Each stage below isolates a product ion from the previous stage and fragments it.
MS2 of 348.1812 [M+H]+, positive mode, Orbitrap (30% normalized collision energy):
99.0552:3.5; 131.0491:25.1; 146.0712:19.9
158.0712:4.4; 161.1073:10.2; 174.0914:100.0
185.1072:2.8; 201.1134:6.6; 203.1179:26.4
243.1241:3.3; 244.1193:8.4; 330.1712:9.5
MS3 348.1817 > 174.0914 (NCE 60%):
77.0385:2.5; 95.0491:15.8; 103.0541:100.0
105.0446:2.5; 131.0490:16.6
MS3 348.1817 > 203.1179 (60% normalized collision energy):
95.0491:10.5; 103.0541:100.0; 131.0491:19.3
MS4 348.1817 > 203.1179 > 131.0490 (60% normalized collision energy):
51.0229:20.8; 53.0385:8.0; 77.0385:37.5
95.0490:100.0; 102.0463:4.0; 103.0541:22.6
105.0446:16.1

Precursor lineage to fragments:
C20H22N5O+ -(C9H10N4)-> C11H12NO+
C20H22N5O+ -(C8H7N3)-> C12H15N2O+ -(C3H8N2)-> C9H7O+
- Predicted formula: C20H21N5O
- Annotated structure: O=C1CC(c2ccccc2)N(Cc2ncnn2-c2ccccc2)CCN1
